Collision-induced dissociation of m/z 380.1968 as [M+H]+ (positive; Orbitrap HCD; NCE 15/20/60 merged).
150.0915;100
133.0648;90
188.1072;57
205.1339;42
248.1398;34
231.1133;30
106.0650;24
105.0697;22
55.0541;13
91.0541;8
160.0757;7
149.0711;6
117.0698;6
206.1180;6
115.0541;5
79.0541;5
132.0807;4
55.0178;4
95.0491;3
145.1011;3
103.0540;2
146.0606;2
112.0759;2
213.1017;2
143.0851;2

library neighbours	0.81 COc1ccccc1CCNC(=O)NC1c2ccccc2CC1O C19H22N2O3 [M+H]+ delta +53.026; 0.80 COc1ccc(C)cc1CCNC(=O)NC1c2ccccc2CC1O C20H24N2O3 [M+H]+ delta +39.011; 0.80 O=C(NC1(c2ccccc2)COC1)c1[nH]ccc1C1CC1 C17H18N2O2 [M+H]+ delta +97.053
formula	C22H25N3O3
fragments	248.1398 C13H18N3O2+; 231.1133 C13H15N2O2+; 205.1339 C12H17N2O+; 188.1072 C12H14NO+; 150.0915 C9H12NO+; 133.0648 C9H9O+; 106.0650 C7H8N+; 105.0697 C8H9+
smiles	O=C(NCc1cccc(NC(=O)C2CCC2)c1)NC1c2ccccc2CC1O
name	N-[3-({[(2-hydroxy-2,3-dihydro-1H-inden-1-yl)carbamoyl]amino}methyl)phenyl]cyclobutanecarboxamide
